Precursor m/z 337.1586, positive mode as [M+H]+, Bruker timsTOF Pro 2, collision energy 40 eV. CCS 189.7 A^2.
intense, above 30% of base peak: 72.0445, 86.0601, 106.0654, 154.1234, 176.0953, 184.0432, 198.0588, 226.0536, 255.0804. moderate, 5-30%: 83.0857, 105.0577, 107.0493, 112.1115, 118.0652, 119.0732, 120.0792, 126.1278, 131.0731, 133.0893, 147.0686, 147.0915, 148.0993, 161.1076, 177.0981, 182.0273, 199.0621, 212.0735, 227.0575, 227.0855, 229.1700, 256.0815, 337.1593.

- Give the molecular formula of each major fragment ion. 255.0804 C11H15N2O3S+; 226.0536 C10H12NO3S+; 198.0588 C9H12NO2S+; 184.0432 C8H10NO2S+; 176.0953 C10H12N2O+; 154.1234 C9H16NO+; 106.0654 C7H8N+; 86.0601 C4H8NO+
- Which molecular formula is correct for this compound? C17H24N2O3S
- Note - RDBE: 7
- Canonical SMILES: CS(=O)(=O)c1ccc(N2CCN(CC3CCCC3)C(=O)C2)cc1
